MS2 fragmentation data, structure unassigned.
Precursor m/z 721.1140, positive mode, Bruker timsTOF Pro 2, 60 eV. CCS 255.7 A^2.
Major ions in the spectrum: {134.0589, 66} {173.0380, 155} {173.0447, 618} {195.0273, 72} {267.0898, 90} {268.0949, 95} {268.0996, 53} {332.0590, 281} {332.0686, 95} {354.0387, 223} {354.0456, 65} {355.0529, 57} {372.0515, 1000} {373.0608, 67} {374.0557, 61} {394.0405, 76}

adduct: [2M+Na]+
precursor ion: C32H30N2NaO12S2+
formula: C16H15NO6S
groups: carboxylic acid, aniline nitrogen, sulfonamide, benzene ring
smiles: Cc1cccc(NS(=O)(=O)c2cccc3c2OCCO3)c1C(=O)O
